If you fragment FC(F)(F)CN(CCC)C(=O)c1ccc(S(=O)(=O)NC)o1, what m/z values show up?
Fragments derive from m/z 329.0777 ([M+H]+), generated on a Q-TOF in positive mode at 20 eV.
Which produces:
MZ	relative abundance	Annotation
180.0273	39
188.0017	114	C6H6NO4S+
208.0231	25
255.9885	310	C7H5F3NO4S+
267.0244	47	C8H9F2N2O4S+
287.0311	763	C8H10F3N2O4S+
289.0278	47
298.0357	165	C10H11F3NO4S+
329.0783	1000	C11H16F3N2O4S+
CCS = 168.6
